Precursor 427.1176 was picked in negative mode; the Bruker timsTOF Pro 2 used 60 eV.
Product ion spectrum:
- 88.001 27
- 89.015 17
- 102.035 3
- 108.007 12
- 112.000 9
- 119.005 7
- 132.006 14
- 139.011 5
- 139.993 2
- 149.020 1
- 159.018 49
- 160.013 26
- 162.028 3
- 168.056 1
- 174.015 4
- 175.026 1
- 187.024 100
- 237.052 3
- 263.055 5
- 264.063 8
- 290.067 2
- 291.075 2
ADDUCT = [M-H]-
CANDIDATE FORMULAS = C12H23ClFN8O4P (-0.9 ppm), C17H19F3N6O2S (+1.5 ppm), C15H21FN8O2S2 (+8.4 ppm), C17H22F5N2O3P (-9.2 ppm); 253 CHNOPSFCl formulas within 10 ppm
FORMULA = C17H19F3N6O2S
PRECURSOR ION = C17H18F3N6O2S-
FRAGMENTS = 187.024 C6H2F3N4-
NAME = N,N-diethyl-4-({[3-(trifluoromethyl)-[1,2,4]triazolo[4,3-b]pyridazin-6-yl]amino}methyl)benzene-1-sulfonamide
SMILES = O=S(=O)(c1ccc(CNc2ccc3nnc(C(F)(F)F)n3n2)cc1)N(CC)CC
